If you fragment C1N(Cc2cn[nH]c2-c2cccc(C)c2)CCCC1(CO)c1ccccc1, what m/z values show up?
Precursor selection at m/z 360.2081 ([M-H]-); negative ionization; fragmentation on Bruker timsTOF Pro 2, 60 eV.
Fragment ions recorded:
+++ (>30%): 169.0769 [C11H9N2-] / 170.0844 [C11H10N2-]
++ (5-30%): 129.0695 [C10H9-] / 131.0867 [C10H11-] / 140.0508 [C10H6N-] / 157.0769 [C10H9N2-]
+ (<5%): 91.0577 / 116.0493 / 141.0688 [C11H9-] / 152.0502 [C11H6N-]
